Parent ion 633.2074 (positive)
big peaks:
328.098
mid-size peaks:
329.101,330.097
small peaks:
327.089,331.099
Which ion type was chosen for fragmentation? [2M+Na]+
From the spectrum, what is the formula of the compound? C16H19NO3S
What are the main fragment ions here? 328.098 C16H19NNaO3S+
Double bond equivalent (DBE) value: 8
Instrument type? Bruker timsTOF Pro 2
Energy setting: 20 eV
CCS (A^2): 253.2
